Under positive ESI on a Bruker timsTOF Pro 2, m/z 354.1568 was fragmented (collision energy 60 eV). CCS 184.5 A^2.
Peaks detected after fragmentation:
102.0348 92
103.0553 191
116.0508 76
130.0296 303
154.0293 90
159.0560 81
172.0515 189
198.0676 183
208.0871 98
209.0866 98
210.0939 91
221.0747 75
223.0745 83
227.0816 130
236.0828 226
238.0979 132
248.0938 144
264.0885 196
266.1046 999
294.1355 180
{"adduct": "[M+H]+", "formula": "C18H19N5O3", "smiles": "COC(=O)C1CCn2c(nnc2-c2nn(CC)c(=O)c3ccccc23)C1"}
